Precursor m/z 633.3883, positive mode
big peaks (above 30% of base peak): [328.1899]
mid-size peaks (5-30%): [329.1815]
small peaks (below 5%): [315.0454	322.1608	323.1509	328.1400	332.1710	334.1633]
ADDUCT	[2M+Na]+
FORMULA	C18H27NO3
PRECURSOR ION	C36H54N2NaO6+
INSTRUMENT	Bruker timsTOF Pro 2
COLLISION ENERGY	40 eV
CCS	243.9
